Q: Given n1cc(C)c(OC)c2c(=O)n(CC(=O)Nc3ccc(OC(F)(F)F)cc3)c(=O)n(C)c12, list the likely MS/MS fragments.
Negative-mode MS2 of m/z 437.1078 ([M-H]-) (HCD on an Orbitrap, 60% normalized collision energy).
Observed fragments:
strong (>30%): 41.9983 146.0724 160.0517 162.0436 177.0671 219.0652 220.0730
medium (5-30%): 81.9933 84.9906 161.0357 174.0675 175.0753 202.0625 234.0888 259.0340
weak (<5%): 251.0553
